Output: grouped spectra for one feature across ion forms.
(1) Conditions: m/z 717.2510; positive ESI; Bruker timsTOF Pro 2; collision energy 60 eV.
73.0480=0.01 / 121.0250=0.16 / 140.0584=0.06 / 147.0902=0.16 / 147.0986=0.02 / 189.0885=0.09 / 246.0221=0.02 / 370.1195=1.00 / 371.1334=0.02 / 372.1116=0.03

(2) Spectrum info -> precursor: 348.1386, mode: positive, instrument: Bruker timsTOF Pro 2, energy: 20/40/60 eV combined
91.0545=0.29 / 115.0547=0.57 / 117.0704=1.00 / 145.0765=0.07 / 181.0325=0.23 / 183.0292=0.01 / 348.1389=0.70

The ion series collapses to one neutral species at 347.1309 from 717.2510 as [2M+Na]+; 347.1313 from 348.1386 as [M+H]+.
Identify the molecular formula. C17H21N3O3S. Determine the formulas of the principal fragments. from the [M+H]+ precursor, 181.0325 C9H9O2S+, 117.0704 C9H9+, 115.0547 C9H7+, 91.0545 C7H7+. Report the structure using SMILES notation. O=S(=O)(Nc1nnc(CC2CCCC2)o1)c1ccc2c(c1)CCC2.
